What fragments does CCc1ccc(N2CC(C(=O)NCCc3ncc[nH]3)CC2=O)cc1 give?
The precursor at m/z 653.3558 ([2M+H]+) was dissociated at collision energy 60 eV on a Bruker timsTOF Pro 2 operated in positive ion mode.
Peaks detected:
[
(95.0608 | 15) [C5H7N2+]
(194.0927 | 100) [C9H12N3O2+]
(206.0948 | 19)
(327.1832 | 47) [C18H23N4O2+]
]
CCS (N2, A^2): 238.3
